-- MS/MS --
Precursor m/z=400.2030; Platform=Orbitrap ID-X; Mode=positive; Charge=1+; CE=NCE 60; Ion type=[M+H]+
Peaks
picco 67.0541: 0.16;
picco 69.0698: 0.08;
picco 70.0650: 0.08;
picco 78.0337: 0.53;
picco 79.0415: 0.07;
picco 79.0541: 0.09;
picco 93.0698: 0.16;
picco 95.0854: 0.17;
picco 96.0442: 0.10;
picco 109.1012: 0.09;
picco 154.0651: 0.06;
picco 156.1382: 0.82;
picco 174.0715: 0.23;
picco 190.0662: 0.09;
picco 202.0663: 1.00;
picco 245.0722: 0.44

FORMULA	C22H26FN3O3
GROUPS	urea, benzene ring, pyridine, pyrrolidine, aryl fluoride
NAME	N-{[3-fluoro-4-(pyridin-3-yloxy)phenyl]methyl}-3-(oxan-4-yl)pyrrolidine-1-carboxamide
SMILES	O=C(NCc1ccc(Oc2cccnc2)c(F)c1)N1CCC(C2CCOCC2)C1
